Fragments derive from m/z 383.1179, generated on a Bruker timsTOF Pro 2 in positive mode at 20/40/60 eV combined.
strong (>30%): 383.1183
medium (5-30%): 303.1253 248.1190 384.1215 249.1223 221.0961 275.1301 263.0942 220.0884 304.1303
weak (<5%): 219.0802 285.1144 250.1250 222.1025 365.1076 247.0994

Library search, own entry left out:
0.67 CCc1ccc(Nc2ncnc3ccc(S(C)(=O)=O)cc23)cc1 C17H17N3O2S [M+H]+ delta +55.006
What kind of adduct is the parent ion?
[M+H]+
Neutral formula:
C19H18N4O3S
Double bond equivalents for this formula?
13
Please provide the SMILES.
CS(=O)(=O)c1ccc2ncnc(Nc3cccc(N4CCCC4=O)c3)c2c1
